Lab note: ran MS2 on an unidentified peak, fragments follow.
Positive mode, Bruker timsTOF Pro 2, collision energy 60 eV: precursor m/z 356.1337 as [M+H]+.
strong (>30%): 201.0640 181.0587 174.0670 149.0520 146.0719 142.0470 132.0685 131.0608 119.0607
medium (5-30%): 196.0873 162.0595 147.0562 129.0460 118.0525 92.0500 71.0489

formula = C15H16F3N5O2
smiles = O=C(Nc1ccccc1NCC(F)(F)F)c1cn(C2CCOC2)nn1
name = 1-(oxolan-3-yl)-N-{2-[(2,2,2-trifluoroethyl)amino]phenyl}-1H-1,2,3-triazole-4-carboxamide
